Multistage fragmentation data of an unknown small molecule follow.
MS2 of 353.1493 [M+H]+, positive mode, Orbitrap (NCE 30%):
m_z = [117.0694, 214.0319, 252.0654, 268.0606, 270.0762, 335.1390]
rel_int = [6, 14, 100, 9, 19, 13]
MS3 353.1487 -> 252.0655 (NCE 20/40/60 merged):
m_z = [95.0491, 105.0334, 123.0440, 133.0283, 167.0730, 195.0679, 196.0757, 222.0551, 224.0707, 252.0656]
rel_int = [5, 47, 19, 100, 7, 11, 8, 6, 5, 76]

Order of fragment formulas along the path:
C20H21N2O4+ -(C5H11NO)-> C15H10NO3+
1. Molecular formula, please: C20H20N2O4
2. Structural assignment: O=C(O)c1cccc(C(=O)Nc2cccc(C(=O)N3CCCCC3)c2)c1
